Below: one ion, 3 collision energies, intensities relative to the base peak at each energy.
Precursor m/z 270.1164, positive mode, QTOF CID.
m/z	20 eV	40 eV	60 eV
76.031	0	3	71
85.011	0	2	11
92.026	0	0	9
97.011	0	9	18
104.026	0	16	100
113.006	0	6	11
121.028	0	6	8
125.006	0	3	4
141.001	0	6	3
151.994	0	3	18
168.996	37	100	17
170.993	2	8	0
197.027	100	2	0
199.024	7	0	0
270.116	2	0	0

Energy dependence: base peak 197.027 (C9H9O3S+) at low CE -> 104.026 (C7H4O+) at high CE.
adduct	[M+H]+
fragments	197.027 C9H9O3S+; 168.996 C7H5O3S+; 151.994 C7H4O2S+; 113.006 C5H5OS+; 104.026 C7H4O+; 97.011 C5H5S+; 76.031 C6H4+
formula	C13H19NO3S
smiles	c1(S(=O)(=O)CC)ccccc1C(=O)NC(C)CC
name	N-(butan-2-yl)-2-(ethanesulfonyl)benzamide
